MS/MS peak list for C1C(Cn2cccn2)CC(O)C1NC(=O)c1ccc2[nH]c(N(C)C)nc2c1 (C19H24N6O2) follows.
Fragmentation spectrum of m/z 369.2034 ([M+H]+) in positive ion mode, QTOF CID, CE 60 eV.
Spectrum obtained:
**small [<5%]** 104.0497 [C7H6N+], 118.0535 [C7H6N2+], 174.0669 [C9H8N3O+], 205.1092 [C10H13N4O+]
**medium [5-30%]** 69.0452 [C3H5N2+], 77.0391 [C6H5+], 79.0546 [C6H7+], 117.0455 [C7H5N2+], 119.0606 [C7H7N2+], 133.0770 [C8H9N2+], 147.0788, 162.1026 [C9H12N3+]
**large [>30%]** 131.0611 [C8H7N2+], 145.0643, 160.0877 [C9H10N3+], 188.0823 [C10H10N3O+]
CCS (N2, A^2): 195.7
